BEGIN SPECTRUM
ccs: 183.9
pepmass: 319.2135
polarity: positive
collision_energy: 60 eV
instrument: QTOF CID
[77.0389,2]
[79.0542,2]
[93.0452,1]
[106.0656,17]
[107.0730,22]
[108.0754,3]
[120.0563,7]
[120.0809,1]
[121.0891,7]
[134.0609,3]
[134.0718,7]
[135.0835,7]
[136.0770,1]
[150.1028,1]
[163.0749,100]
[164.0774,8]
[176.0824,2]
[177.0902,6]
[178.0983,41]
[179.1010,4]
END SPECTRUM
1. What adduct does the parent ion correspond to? [M+H]+
2. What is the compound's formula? C17H26N4O2
3. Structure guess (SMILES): CCC(C)(CC)NC(=O)COc1nn(C)c2nc(C)cc(C)c12
